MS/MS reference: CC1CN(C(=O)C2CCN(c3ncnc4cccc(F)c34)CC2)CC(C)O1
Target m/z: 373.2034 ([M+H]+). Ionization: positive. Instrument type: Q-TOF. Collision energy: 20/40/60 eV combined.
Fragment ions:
84.0445;3.3(C4H6NO+)  147.0357;3.0(C8H4FN2+)  176.0623;32.1(C9H7FN3+)  202.0778;6.1(C11H9FN3+)  210.1494;17.8(C12H20NO2+)  230.1093;16.1(C13H13FN3+)  258.1041;17.3(C14H13FN3O+)  373.2044;100.0(C20H26FN4O2+)
Collision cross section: 187.0
